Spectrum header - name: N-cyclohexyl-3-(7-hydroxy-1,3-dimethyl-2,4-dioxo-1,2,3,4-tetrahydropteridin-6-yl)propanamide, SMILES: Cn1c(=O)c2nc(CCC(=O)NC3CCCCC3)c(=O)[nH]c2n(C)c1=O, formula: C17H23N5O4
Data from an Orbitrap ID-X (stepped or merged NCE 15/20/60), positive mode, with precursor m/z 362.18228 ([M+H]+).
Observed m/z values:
big peaks [above 30% of base peak]: m/z 362.18218 [C17H24N5O4+], 263.07755 [C11H11N4O4+], 235.08259 [C10H11N4O3+], 221.06698 [C9H9N4O3+], 164.04544
mid-size peaks [5-30%]: m/z 262.09352 [C11H12N5O3+], 150.06613, 108.05557, 100.11182 [C6H14N+], 81.04463
small peaks [below 5%]: m/z 207.08766 [C9H11N4O2+], 136.05055
